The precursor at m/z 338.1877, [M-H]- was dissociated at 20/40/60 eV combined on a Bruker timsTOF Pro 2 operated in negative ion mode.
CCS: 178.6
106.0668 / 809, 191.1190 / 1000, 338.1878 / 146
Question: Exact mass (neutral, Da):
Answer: 339.1947
Question: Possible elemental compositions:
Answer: C20H25N3O2 (+0.9 ppm), C13H25N9S (-1.1 ppm), C17H29ClF3N (+2.7 ppm), C14H27F2N3O4 (-5.9 ppm), C13H30FN5S2 (+6.8 ppm); 29 CHNOPSFCl formulas within 10 ppm
Question: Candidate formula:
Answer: C20H25N3O2
Question: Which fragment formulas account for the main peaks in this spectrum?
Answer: 191.1190 C11H15N2O-; 106.0668 C7H8N-
Question: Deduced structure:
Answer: CC(=O)Nc1ccc(CNc2ccc(C(=O)NC(C)C)c(C)c2)cc1
